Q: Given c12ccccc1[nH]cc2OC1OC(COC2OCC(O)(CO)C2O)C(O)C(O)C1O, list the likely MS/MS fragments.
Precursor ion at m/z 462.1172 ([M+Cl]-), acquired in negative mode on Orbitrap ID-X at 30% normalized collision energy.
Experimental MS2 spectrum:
Strong (above 30% of base peak)	89.0241, 293.0861, 233.0655, 59.0134, 125.0242
